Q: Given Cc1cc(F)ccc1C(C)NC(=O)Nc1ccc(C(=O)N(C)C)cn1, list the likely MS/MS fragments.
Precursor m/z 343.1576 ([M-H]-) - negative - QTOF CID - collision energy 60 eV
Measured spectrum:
91.0303 -> 15 = C5H3N2-
92.0381 -> 49 = C5H4N2-
96.0454 -> 5
119.0253 -> 2 = C6H3N2O-
120.0329 -> 22 = C6H4N2O-
137.0722 -> 4 = C7H9N2O-
148.0516 -> 100 = C7H6N3O-
164.0838 -> 62
CCS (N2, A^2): 191.5
